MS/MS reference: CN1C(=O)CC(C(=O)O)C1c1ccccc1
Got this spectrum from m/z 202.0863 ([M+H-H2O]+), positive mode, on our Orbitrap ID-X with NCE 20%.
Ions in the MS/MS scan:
58.029:306[C2H4NO+] 117.070:999[C9H9+] 143.050:915[C10H7O+] 174.092:643[C11H12NO+] 202.087:856[C12H12NO2+]
